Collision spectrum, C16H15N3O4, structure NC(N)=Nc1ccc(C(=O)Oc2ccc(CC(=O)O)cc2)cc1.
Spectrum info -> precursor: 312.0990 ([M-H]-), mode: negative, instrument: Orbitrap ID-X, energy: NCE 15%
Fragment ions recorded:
        mz  Rel. Int.
  312.0975       0.04
  295.0713       0.03
  268.1079       0.72
  240.0038       0.06
  226.0864       1.00
  107.0499       0.12
   41.0141       0.07
